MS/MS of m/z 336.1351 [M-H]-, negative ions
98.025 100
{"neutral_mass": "337.1426", "formula": "C19H19N3O3", "rdbe": "12", "groups": "amide; imide; benzene ring; pyridine", "name": "3-(2,5-dioxopyrrolidin-1-yl)-N-[phenyl(pyridin-2-yl)methyl]propanamide", "smiles": "O=C(CCN1C(=O)CCC1=O)NC(c1ccccc1)c1ccccn1", "instrument": "Bruker timsTOF Pro 2", "collision_energy": "40 eV", "ccs": "180.0"}
